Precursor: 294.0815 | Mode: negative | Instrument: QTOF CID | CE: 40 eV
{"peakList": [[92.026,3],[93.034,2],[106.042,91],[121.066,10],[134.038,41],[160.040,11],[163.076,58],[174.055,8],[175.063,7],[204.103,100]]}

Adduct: [M-H]-
Formula: C14H17NO4S
Smiles: CCOc1ccc(C(=O)NC2(C(=O)O)CCSC2)cc1
Name: 3-(4-ethoxybenzamido)thiolane-3-carboxylic acid
